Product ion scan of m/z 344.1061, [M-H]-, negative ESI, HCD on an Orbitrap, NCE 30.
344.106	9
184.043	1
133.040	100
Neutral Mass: 345.1147
Candidate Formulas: C15H21F2N3S2 (-3.2 ppm), C17H19N3O3S (-3.9 ppm), C11H18F3N3O6 (-4.0 ppm); 37 CHNOPSFCl formulas within 5 ppm
Formula: C17H19N3O3S
Smiles: Cc1ccc(S(=O)(=O)NCCn2cc(-c3ccco3)cn2)cc1C
